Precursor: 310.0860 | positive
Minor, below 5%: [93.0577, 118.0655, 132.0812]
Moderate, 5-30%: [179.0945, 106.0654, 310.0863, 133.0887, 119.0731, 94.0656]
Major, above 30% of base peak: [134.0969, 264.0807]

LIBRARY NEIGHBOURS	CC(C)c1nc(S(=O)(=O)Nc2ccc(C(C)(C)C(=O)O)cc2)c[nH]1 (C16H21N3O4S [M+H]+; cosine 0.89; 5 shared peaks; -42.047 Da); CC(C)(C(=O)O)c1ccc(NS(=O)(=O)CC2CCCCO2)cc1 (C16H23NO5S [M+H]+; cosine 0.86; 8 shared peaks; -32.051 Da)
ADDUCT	[M+H]+
CANDIDATE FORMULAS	C13H15N3O4S (+1.3 ppm), C11H17F2N3OS2 (+2.0 ppm), C13H12FN3O5 (+8.5 ppm), C10H19N3O4S2 (-9.6 ppm), C9H11N9O2S (+10.0 ppm); 57 CHNOPSFCl formulas within 10 ppm
FORMULA	C13H15N3O4S
NEUTRAL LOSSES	CH2O2 (formic acid (or H2O + CO)) to 264.0807
SMILES	CC(C)(C(=O)O)c1ccc(NS(=O)(=O)c2cnc[nH]2)cc1
INSTRUMENT	Bruker timsTOF Pro 2
COLLISION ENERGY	stepped 20/40/60 eV
CCS	166.4
